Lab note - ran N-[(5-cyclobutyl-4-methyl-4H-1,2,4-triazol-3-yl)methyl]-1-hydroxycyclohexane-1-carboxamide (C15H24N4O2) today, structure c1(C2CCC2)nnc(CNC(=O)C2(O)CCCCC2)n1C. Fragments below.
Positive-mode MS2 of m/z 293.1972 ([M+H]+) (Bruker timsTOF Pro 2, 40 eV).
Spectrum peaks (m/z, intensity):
w, <5%	149.083 219.160 275.186
m, 5-30%	79.054 81.070 99.081 109.065 110.071 138.103 139.098 165.078 193.109 247.156 265.166
s, >30%	122.072 150.103 167.130
CCS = 175.5
